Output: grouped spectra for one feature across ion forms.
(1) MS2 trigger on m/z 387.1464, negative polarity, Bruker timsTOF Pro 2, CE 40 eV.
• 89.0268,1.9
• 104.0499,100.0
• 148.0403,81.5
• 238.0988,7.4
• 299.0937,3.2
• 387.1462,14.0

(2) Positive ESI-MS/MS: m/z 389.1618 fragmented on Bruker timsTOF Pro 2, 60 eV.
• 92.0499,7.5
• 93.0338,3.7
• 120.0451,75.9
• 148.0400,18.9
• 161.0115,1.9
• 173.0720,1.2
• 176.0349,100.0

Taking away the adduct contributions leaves 388.1537 from 387.1464 as [M-H]-, 388.1545 from 389.1618 as [M+H]+.
Formula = C22H20N4O3
Fragments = from the [M+H]+ precursor, 176.0349 C9H6NO3+; 148.0400 C8H6NO2+; 120.0451 C7H6NO+; 92.0499 C6H6N+
Smiles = Cn1c(=O)oc2c(C(=O)Nc3cc(CC4CC4)nn3-c3ccccc3)cccc21
